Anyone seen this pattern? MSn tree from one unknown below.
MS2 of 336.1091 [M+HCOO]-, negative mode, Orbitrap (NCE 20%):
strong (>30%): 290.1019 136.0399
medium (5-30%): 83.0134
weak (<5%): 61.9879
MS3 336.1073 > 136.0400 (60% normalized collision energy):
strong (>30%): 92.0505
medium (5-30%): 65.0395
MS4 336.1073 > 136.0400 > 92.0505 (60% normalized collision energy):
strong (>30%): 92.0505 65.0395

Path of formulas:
C16H18NO7- -(C9H12O5)-> C7H6NO2- -(CO2)-> C6H6N-
Q: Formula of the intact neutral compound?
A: C15H17NO5
Q: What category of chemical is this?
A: Benzene and substituted derivatives / Benzoic acids and derivatives
Q: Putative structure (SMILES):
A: CC=CC(O)C1OC(=O)CC1Nc1ccc(C(=O)O)cc1
